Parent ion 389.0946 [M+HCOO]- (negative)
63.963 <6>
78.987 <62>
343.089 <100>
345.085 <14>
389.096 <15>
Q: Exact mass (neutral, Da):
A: 344.0961
Q: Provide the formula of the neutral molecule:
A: C15H21ClN2O3S
Q: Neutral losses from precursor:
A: CH2O2 (formic acid from the adduct) to 343.089
Q: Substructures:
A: sulfone; urea; benzene ring; aryl chloride
Q: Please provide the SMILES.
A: CC(CCS(C)(=O)=O)NC(=O)NC1CCc2cc(Cl)ccc21
Q: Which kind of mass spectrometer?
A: Bruker timsTOF Pro 2
Q: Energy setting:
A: stepped 20/40/60 eV
Q: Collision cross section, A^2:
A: 191.1
